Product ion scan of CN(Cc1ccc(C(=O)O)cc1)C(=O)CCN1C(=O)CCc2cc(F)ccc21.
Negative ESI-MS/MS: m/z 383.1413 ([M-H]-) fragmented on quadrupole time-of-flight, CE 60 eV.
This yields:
strong (>30%): 134.0414 [C8H5FN-] 142.0295 [C9H4NO-] 146.0410 [C9H5FN-] 162.0358 [C9H5FNO-] 164.0519 [C9H7FNO-]
medium (5-30%): 136.0563 [C8H7FN-] 144.0439 [C9H6NO-] 149.0286 [C8H4FNO-]
Collision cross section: 198.1
